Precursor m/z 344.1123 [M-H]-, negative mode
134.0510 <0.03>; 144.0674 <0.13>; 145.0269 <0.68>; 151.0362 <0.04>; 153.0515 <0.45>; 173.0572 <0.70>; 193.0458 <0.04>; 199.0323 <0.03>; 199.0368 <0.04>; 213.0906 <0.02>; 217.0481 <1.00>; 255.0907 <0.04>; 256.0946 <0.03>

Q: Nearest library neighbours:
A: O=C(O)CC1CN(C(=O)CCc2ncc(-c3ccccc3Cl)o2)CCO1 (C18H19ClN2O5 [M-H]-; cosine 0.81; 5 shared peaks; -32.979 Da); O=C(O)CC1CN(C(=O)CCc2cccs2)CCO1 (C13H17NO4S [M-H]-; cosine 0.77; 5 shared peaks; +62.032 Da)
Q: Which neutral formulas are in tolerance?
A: C16H18F3NO4 (+2.3 ppm), C9H24ClN7OS2 (+6.8 ppm), C11H21F2N3O5S (+7.5 ppm), C12H25Cl2N3O4 (-7.6 ppm); 68 CHNOPSFCl formulas within 10 ppm
Q: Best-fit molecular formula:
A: C16H18F3NO4
Q: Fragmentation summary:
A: 153.0515 C9H7F2-, 145.0269 C7H4F3-, 144.0674 C6H10NO3-
Q: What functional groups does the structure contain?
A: carboxylic acid; amide; benzene ring; morpholine; trifluoromethyl
Q: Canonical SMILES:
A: O=C(O)CC1CN(C(=O)CCc2ccc(C(F)(F)F)cc2)CCO1
Q: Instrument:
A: Bruker timsTOF Pro 2
Q: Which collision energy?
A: 40 eV
Q: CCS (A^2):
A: 186.1
